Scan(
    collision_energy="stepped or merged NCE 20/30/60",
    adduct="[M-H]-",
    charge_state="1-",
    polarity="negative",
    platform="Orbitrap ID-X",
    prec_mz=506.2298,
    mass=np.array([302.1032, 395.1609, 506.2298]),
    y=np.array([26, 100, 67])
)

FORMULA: C29H29N7O2
FRAGMENTS: 395.1609 C23H19N6O-
SMILES: Cc1cc(NC(=O)c2cccc(NC(=O)C=CCN(C)C)c2)ccc1Nc1nccc(-c2cccnc2)n1
NAME: JNK-IN-8
